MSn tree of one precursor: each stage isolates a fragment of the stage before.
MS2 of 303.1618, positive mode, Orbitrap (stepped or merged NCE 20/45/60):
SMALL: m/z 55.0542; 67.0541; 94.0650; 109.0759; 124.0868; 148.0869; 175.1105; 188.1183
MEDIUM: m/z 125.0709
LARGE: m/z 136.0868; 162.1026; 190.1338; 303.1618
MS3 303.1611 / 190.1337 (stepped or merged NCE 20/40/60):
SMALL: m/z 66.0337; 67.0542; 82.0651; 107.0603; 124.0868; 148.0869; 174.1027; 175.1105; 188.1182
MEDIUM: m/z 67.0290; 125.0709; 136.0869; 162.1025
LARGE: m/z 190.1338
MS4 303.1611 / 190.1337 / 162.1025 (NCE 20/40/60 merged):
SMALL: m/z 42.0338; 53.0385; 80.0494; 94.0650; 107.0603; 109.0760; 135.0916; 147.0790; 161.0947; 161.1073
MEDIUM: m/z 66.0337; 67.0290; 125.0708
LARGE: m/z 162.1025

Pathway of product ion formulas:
C16H20FN4O+, minus C5H4FNO gives C11H16N3+, minus C2H4 gives C9H12N3+
1. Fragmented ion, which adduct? [M+H]+
2. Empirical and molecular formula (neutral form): C16H19FN4O
3. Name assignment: 2-(3-{[(5-fluoropyridin-2-yl)oxy]methyl}pyrrolidin-1-yl)-4,6-dimethylpyrimidine
4. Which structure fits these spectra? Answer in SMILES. n1cc(F)ccc1OCC1CCN(c2nc(C)cc(C)n2)C1
